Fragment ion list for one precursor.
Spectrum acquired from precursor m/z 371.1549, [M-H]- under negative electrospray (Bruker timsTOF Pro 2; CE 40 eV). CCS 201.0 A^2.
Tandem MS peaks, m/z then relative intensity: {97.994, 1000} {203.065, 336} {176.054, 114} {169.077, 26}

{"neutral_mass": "372.1620", "precursor_ion": "C19H23N4O2S-", "fragments": "203.065 C11H11N2S-; 176.054 C10H10NS-; 97.994 C3H2N2S-", "formula": "C19H24N4O2S", "rdbe": "10", "groups": "amide; tertiary amine; benzene ring; pyrrolidine; thiazole", "smiles": "CNC(=O)C1CCCN1CC(=O)Nc1ncc(Cc2cccc(C)c2)s1", "name": "N-methyl-1-[({5-[(3-methylphenyl)methyl]-1,3-thiazol-2-yl}carbamoyl)methyl]pyrrolidine-2-carboxamide"}
